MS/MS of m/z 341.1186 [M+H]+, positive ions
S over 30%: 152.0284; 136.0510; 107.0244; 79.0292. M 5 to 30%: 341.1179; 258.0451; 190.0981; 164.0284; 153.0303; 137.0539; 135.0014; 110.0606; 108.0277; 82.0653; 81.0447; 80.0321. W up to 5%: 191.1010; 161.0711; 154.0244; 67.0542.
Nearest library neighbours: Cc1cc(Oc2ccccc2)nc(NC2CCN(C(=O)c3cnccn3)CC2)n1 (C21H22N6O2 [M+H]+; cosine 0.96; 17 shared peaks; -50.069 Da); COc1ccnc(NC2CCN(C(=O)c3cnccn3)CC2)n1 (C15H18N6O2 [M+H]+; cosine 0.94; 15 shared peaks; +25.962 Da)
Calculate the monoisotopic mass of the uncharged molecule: 340.1106
Which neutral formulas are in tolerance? C17H22Cl2N2O (+1.2 ppm), C16H16N6OS (+2.0 ppm), C14H21N4O2PS (-2.8 ppm), C18H16F4O2 (+7.9 ppm), C10H21ClN6O3S (+8.5 ppm); 82 CHNOPSFCl formulas within 10 ppm
Elemental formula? C16H16N6OS
What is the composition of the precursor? C16H17N6OS+
Annotated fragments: 190.0981 C10H12N3O+; 164.0284 C7H6N3S+; 152.0284 C6H6N3S+; 136.0510 C6H6N3O+; 135.0014 C6H3N2S+; 110.0606 C6H8NO+; 107.0244 C5H3N2O+; 79.0292 C4H3N2+
Elucidated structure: c12ccsc1ncnc2NC1CCN(C(=O)c2cnccn2)CC1
MS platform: Bruker timsTOF Pro 2
Which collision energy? 40 eV
Collision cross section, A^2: 176.9
